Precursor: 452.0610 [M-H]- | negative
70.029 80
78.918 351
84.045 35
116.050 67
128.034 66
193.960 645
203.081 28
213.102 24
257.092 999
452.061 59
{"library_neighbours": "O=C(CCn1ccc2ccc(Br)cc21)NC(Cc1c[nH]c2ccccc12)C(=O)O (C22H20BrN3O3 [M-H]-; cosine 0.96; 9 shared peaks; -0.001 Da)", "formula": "C22H20BrN3O3", "fragments": "257.092 C14H13N2O3-, 193.960 C8H5BrN-, 78.918 Br-", "diagnostic_ions": "78.918 = bromide", "smiles": "c1ccc2c(CC(NC(=O)CCn3ccc4c(Br)cccc43)C(=O)O)c[nH]c2c1", "instrument": "Orbitrap ID-X", "collision_energy": "NCE 15/20/60 merged"}
